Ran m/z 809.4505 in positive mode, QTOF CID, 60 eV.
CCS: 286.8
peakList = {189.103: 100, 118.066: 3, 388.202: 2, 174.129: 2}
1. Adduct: [2M+H]+
2. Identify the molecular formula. C24H28N4O2
3. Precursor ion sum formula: C48H57N8O4+
4. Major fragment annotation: 189.103 C11H13N2O+, 118.066 C8H8N+
5. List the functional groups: amide; urea; benzene ring; indole
6. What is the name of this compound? 5-tert-butyl-N-{1-[3-(2-oxoimidazolidin-1-yl)phenyl]ethyl}-1H-indole-2-carboxamide
7. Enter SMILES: CC(NC(=O)c1cc2cc(C(C)(C)C)ccc2[nH]1)c1cccc(N2CCNC2=O)c1
